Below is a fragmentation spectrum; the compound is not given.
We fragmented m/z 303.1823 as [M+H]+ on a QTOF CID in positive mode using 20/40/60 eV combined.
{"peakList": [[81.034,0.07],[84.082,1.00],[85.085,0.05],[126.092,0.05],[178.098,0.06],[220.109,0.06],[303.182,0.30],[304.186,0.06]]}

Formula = C16H22N4O2
Groups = amide; secondary amine; piperidine; furan; pyrazole
Smiles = C1CNCC(n2ccc(C(=O)N(CC)Cc3ccoc3)n2)C1
